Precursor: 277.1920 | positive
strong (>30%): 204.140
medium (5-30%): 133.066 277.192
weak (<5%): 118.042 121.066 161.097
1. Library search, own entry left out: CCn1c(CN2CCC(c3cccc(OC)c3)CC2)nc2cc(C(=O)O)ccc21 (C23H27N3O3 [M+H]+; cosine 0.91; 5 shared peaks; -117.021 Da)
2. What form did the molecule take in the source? [M+H]+
3. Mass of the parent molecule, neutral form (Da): 276.1838
4. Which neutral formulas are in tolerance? C16H24N2O2 (+3.4 ppm), C11H25ClN6 (+6.5 ppm), C13H28N2O2S (-8.8 ppm), C9H21FN8O (+9.0 ppm); 9 CHNOPSFCl formulas within 10 ppm
5. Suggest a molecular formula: C16H24N2O2
6. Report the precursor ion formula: C16H25N2O2+
7. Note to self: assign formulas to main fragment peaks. 204.140 C13H18NO+, 133.066 C9H9O+, 121.066 C8H9O+
8. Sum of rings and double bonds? 6
9. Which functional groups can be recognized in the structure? amide, methoxy, tertiary amine, benzene ring, piperidine
10. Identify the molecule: 3-[4-(4-methoxyphenyl)piperidin-1-yl]-N-methylpropanamide
11. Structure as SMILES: CNC(=O)CCN1CCC(c2ccc(OC)cc2)CC1
12. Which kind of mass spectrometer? Bruker timsTOF Pro 2
13. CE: stepped 20/40/60 eV
14. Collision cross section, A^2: 172.2
